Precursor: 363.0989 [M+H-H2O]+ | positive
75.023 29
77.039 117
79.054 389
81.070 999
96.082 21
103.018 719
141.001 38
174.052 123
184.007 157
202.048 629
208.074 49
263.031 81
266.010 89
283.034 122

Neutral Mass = 380.1018
Candidate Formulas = C15H19F3N2O4S (+1.1 ppm), C11H21ClF3N4O3P (+7.9 ppm), C18H21ClF4S (+8.8 ppm), C14H21ClN2O8 (+9.3 ppm); 165 CHNOPSFCl formulas within 10 ppm
Formula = C15H19F3N2O4S
Fragments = 283.034 C12H9F2N2O2S+, 202.048 C9H7F3NO+, 184.007 C7H6NO3S+, 174.052 C8H7F3N+, 103.018 C7H3O+, 81.070 C6H9+, 79.054 C6H7+, 77.039 C6H5+
Smiles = O=C(NCC(F)(F)F)c1ccc(S(=O)(=O)NC2CCC(O)CC2)cc1
Instrument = Bruker timsTOF Pro 2
Collision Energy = 40 eV
Ccs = 182.4
